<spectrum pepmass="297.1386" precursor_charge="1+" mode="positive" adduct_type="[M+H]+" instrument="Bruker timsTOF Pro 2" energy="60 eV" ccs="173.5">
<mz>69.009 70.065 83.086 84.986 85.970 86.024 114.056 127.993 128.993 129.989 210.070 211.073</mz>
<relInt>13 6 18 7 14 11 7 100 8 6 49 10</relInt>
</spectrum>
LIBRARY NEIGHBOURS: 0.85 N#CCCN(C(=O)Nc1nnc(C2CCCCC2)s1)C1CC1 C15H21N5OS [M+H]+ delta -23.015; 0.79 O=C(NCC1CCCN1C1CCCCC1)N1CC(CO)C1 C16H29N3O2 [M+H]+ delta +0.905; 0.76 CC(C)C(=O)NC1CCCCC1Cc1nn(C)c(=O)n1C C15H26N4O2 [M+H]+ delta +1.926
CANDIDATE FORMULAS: C21H16N2 (-0.1 ppm), C11H14F2N8 (+1.3 ppm), C13H20N4O2S (+2.1 ppm), C12H24O6S (+6.6 ppm); 26 CHNOPSFCl formulas within 10 ppm
FORMULA: C13H20N4O2S
SMILES: O=C(Nc1nnc(C2CCCCC2)s1)N1CCC(O)C1
NAME: (3S)-N-(5-cyclohexyl-1,3,4-thiadiazol-2-yl)-3-hydroxypyrrolidine-1-carboxamide
